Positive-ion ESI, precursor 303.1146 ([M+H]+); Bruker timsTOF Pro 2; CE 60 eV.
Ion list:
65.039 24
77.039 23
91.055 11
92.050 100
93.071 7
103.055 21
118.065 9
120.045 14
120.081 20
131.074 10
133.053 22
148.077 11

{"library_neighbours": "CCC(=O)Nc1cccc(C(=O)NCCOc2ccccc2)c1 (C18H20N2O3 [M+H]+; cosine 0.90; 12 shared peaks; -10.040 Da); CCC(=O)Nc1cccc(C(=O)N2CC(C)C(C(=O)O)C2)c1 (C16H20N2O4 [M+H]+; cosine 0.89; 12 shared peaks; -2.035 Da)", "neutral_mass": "302.1067", "candidate_formulas": "C16H15FN2O3 (+2.2 ppm), C14H17F3N2S (+2.9 ppm), C8H20ClFN6OS (-6.2 ppm); 50 CHNOPSFCl formulas within 10 ppm", "formula": "C16H15FN2O3", "fragments": "120.081 C8H10N+; 118.065 C8H8N+; 77.039 C6H5+", "smiles": "CCC(=O)Nc1cccc(C(=O)Nc2ccc(O)cc2F)c1"}
